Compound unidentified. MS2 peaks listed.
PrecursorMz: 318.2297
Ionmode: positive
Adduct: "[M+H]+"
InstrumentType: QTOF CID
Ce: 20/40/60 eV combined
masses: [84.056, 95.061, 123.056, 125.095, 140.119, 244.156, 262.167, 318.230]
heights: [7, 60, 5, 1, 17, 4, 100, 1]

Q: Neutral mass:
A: 317.2216
Q: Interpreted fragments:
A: 262.167 C13H20N5O+, 244.156 C13H18N5+, 140.119 C7H14N3+, 123.056 C6H7N2O+, 95.061 C5H7N2+
Q: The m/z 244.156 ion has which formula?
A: C13H18N5+
Q: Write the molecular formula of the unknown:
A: C17H27N5O
Q: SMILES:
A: Cn1cc(CC(=O)Nc2cc(C(C)(C)C)nn2C(C)(C)C)cn1
